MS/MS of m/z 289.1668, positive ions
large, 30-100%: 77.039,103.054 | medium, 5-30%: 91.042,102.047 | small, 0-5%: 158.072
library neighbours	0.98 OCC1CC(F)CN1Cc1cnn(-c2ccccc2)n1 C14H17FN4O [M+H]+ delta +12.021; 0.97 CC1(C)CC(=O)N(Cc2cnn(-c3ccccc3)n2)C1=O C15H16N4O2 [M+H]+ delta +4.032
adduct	[M+H]+
neutral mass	288.1586
formula	C15H20N4O2
diagnostic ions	77.039 = phenyl
smiles	O(C)C1CC(CO)N(Cc2cnn(-c3ccccc3)n2)C1
instrument	Bruker timsTOF Pro 2
collision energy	60 eV
ccs	169.3
